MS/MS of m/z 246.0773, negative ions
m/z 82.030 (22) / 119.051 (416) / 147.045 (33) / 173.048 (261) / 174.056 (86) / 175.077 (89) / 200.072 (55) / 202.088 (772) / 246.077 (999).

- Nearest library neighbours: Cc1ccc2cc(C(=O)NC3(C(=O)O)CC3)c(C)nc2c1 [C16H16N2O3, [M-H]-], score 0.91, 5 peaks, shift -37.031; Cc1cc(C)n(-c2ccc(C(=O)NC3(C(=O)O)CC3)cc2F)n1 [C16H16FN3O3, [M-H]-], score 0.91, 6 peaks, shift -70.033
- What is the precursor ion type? [M-H]-
- Formula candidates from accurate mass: C13H13NO4 (+0.5 ppm), C8H13F4NO3 (+5.7 ppm), C14H14FNS (+6.0 ppm); 13 CHNOPSFCl formulas within 10 ppm
- Which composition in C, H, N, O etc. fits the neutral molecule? C13H13NO4
- Proposed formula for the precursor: C13H12NO4-
- Fragmentation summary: 202.088 C12H12NO2-, 200.072 C12H10NO2-, 174.056 C10H8NO2-, 173.048 C10H7NO2-, 147.045 C9H7O2-, 119.051 C8H7O-
- SMILES: O=C(NC1(C(=O)O)CC1)c1ccc2c(c1)CCO2
- Instrument: Bruker timsTOF Pro 2
- Collision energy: 20 eV
- CCS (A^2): 164.0
